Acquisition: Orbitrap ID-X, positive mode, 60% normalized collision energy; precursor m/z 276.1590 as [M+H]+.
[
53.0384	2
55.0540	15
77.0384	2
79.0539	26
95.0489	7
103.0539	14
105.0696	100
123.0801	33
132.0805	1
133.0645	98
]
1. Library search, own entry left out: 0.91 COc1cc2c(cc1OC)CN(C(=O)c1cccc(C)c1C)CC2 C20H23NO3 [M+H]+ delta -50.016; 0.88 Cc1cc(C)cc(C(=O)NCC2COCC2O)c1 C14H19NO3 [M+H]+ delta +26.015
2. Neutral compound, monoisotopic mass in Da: 275.1521
3. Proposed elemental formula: C16H21NO3
4. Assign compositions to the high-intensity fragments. 133.0645 C9H9O+; 105.0696 C8H9+; 103.0539 C8H7+; 95.0489 C6H7O+; 79.0539 C6H7+; 55.0540 C4H7+
5. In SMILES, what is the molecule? Cc1ccc(C(=O)N(CCC(=O)O)CC2CC2)cc1C
